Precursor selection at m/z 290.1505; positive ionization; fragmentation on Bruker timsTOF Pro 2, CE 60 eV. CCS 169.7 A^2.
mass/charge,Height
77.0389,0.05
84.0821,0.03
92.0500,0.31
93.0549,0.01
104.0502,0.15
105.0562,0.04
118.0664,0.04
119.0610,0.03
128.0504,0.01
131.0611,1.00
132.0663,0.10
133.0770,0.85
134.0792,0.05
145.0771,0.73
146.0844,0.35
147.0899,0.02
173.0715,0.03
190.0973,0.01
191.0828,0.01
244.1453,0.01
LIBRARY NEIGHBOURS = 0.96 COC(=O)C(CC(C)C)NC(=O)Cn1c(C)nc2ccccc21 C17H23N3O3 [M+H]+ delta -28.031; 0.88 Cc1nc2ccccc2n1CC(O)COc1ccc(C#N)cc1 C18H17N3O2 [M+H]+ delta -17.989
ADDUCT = [M+H]+
NEUTRAL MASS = 289.1426
CANDIDATE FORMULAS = C10H22F3N3OS (-1.2 ppm), C12H20FN3O4 (-1.9 ppm), C15H19N3O3 (+2.0 ppm), C13H21F2N3S (+2.8 ppm), C8H16FN9O2 (+7.3 ppm); 19 CHNOPSFCl formulas within 10 ppm
FORMULA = C15H19N3O3
FRAGMENTS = 146.0844 C9H10N2+, 145.0771 C9H9N2+, 133.0770 C8H9N2+, 131.0611 C8H7N2+, 92.0500 C6H6N+
DIAGNOSTIC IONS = 77.0389 = phenyl
RDBE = 8
SMILES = Cc1nc2ccccc2n1CC(=O)NC(C(=O)O)C(C)C
